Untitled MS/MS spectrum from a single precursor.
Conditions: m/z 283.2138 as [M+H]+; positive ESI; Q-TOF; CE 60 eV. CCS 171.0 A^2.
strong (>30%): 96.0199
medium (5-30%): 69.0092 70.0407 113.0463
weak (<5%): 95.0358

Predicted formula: C14H26N4O2. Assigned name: 1-tert-butyl-N-(4-hydroxy-2,3,3-trimethylbutan-2-yl)-1H-1,2,4-triazole-3-carboxamide. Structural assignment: CC(C)(C)n1cnc(C(=O)NC(C)(C)C(C)(C)CO)n1.
